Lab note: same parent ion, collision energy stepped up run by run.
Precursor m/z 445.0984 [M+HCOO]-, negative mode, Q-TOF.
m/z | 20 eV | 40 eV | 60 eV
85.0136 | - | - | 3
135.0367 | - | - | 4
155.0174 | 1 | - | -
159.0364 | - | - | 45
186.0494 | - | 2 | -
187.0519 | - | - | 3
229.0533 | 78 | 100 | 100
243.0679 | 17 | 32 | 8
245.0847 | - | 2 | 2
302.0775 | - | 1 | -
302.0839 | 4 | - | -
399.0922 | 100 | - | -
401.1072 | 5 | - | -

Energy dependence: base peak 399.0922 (C19H16FN4O3S-) at low CE -> 229.0533 (C11H6FN4O-) at high CE.
Q: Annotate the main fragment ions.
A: 399.0922 C19H16FN4O3S-; 229.0533 C11H6FN4O-
Q: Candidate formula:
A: C19H17FN4O3S
Q: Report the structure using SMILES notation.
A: O=c1c2cnn(-c3ccc(F)cc3)c2ncn1CC(O)COCc1cccs1
